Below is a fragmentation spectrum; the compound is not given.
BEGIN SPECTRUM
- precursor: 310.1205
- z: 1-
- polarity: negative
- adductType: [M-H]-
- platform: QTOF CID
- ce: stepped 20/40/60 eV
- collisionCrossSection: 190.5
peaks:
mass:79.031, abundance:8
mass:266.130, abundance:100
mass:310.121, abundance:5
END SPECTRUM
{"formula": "C17H17N3O3", "smiles": "C1(NC(=O)c2cnc(C(=O)O)cn2)CC(c2ccccc2)C1C", "name": "5-[(2-methyl-3-phenylcyclobutyl)carbamoyl]pyrazine-2-carboxylic acid"}
